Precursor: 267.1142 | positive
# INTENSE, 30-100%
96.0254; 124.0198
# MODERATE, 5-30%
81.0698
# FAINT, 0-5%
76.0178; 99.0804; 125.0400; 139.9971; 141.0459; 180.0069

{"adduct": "[M+H]+", "candidate_formulas": "C13H15FN2O3 (+1.0 ppm), C14H19O3P (-1.0 ppm), C9H14N8S (+2.7 ppm), C12H20ClFO3 (-5.9 ppm), C13H18ClF3 (+7.6 ppm); 21 CHNOPSFCl formulas within 10 ppm", "formula": "C13H15FN2O3", "smiles": "O=C(NC1(C(=O)O)CCCCC1)c1ccncc1F", "instrument": "Bruker timsTOF Pro 2", "collision_energy": "40 eV", "ccs": "189.0"}
